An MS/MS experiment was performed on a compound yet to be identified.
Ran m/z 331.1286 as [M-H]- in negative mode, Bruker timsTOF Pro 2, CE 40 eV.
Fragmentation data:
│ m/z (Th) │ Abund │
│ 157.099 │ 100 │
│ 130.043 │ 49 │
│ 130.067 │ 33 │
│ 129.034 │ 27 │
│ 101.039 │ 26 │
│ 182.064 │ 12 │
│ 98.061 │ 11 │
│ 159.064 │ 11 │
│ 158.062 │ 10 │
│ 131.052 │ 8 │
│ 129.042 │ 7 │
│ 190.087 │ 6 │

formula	C17H20N2O5
smiles	CC(=O)NCC1CN(Cc2ccc3oc(C(=O)O)cc3c2)CCO1
